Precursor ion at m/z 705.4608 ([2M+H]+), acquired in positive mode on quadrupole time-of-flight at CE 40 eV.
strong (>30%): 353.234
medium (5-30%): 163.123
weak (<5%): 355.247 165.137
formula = C21H28N4O
fragments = 353.234 C21H29N4O+; 163.123 C10H15N2+
smiles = CC(C)N(C)c1ccc(CN2CCNC(=O)CC2c2ccccc2)cn1
